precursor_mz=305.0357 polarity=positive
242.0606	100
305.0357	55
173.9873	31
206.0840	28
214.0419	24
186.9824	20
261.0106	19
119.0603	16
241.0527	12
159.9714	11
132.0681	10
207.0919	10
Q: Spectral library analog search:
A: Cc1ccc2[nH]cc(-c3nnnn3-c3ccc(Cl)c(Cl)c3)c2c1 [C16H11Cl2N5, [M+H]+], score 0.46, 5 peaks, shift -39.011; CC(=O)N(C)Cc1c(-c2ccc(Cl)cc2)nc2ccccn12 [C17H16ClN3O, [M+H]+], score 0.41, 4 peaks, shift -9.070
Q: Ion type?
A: [M+H]+
Q: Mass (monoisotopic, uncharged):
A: 304.0283
Q: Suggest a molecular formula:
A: C14H10Cl2N4
Q: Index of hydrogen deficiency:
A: 11
Q: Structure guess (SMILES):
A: Nc1c(-c2ccc(Cl)cc2Cl)nnn1-c1ccccc1
Q: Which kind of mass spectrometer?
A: Orbitrap ID-X
Q: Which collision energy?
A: 45% (normalized)
